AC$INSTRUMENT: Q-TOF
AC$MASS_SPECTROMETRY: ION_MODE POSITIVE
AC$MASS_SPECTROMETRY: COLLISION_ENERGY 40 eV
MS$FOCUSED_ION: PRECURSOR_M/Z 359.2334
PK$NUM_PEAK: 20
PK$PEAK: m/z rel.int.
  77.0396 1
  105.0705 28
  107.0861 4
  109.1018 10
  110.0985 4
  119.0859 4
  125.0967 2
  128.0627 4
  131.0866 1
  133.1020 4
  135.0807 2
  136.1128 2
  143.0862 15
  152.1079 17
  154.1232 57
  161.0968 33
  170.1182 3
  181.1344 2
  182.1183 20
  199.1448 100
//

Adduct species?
[M+H]+
Name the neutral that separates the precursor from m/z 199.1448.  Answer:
C11H12O
MolecularFormula:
C21H30N2O3
Calc. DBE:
8
Propose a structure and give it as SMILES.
Cc1ccc(CCCC(=O)N2CCC(C3CCC(C(N)=O)O3)CC2)cc1
Which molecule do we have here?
(2R,5S)-5-{1-[4-(4-methylphenyl)butanoyl]piperidin-4-yl}oxolane-2-carboxamide
